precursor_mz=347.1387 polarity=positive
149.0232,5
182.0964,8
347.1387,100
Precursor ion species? [M+H]+. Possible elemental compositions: C21H18N2O3 (-0.9 ppm), C17H22F3O2P (+1.4 ppm), C15H24Cl2N4O (-3.7 ppm), C21H21ClF2 (+4.2 ppm); 40 CHNOPSFCl formulas within 5 ppm. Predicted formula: C21H18N2O3. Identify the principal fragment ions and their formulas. 182.0964 C13H12N+, 149.0232 C8H5O3+. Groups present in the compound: amide, benzene ring, pyridine. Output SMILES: Cc1cccc(-c2ncccc2CNC(=O)c2ccc3c(c2)OCO3)c1. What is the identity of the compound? N-{[2-(3-METHYLPHENYL)PYRIDIN-3-YL]METHYL}-2H-1,3-BENZODIOXOLE-5-CARBOXAMIDE. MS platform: Orbitrap ID-X. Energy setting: NCE 20.
